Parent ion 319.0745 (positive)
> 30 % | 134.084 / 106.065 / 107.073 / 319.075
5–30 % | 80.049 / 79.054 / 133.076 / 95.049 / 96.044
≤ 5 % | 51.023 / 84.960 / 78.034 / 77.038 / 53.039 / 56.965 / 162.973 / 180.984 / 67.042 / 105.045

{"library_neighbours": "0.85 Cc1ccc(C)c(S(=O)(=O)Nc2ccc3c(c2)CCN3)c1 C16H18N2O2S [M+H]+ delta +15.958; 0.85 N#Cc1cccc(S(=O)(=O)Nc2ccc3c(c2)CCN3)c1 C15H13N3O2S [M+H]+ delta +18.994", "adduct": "[M+H]+", "formula": "C15H14N2O4S", "fragments": "134.084 C8H10N2+; 133.076 C8H9N2+; 107.073 C7H9N+; 106.065 C7H8N+; 95.049 C6H7O+; 79.054 C6H7+", "smiles": "O=S(=O)(Nc1cnc2c(c1)CCC2)c1cccc2c1OCO2", "instrument": "Orbitrap ID-X, MSn scans merged into one pseudo-MS2", "collision_energy": "NCE 20/40/45/60 merged"}
